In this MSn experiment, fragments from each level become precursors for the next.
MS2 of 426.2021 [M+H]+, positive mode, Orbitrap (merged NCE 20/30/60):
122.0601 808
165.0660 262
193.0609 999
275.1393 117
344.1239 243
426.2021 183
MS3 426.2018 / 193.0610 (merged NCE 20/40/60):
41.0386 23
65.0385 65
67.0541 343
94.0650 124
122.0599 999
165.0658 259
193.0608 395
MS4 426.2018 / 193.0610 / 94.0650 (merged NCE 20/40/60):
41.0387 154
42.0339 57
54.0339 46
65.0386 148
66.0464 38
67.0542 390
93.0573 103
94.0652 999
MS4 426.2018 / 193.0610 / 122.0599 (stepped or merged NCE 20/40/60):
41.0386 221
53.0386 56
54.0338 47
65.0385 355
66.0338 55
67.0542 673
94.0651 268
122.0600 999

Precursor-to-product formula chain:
C23H28N3O5+, minus C14H19NO2 gives C9H9N2O3+, minus C3HNO3 gives C6H8N+
C23H28N3O5+, minus C14H19NO2 gives C9H9N2O3+, minus C2HNO2 gives C7H8NO+
Formula	C23H27N3O5
Smiles	O=C(Cn1c2c(c(=O)n(C3CCCCC3)c1=O)CCC2)Nc1ccc2c(c1)OCCO2
